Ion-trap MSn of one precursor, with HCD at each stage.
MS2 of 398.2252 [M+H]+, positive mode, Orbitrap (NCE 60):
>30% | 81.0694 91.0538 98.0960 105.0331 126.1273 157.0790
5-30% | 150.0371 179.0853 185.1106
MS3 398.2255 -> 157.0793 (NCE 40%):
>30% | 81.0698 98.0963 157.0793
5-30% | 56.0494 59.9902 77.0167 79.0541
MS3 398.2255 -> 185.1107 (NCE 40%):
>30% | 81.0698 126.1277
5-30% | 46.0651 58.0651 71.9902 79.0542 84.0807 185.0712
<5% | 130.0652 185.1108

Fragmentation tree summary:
C23H32N3OS+ -(C16H19NO)-> C7H13N2S+
C23H32N3OS+ -(C14H15NO)-> C9H17N2S+
Anyone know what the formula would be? C23H31N3OS. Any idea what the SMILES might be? CN(C)C1CCCCC1NC(=S)NC(c1ccccc1)C(O)c1ccccc1.
